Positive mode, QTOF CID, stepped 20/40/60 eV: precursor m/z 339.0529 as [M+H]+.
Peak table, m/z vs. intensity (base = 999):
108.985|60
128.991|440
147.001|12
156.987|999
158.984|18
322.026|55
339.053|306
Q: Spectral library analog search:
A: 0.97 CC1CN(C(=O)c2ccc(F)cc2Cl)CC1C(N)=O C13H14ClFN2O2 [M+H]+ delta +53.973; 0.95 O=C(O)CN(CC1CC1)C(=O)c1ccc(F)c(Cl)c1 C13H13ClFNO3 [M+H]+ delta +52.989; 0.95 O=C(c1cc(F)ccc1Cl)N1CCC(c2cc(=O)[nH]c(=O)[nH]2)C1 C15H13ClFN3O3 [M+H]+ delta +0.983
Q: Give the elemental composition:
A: C13H11ClF4N2O2
Q: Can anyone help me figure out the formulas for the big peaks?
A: 322.026 C13H9ClF4NO2+
Q: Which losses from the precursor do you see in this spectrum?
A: H3N (ammonia) to 322.026
Q: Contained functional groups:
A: amide, benzene ring, pyrrolidine, trifluoromethyl, aryl fluoride, aryl chloride
Q: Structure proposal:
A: NC(=O)C1CN(C(=O)c2cc(F)cc(Cl)c2)CC1C(F)(F)F
Q: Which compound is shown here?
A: (3S,4S)-1-(3-chloro-5-fluorobenzoyl)-4-(trifluoromethyl)pyrrolidine-3-carboxamide
